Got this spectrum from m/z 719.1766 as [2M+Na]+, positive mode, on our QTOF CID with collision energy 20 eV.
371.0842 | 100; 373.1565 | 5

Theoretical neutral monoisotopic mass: 348.0944
Which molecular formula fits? C17H17FN2O3S
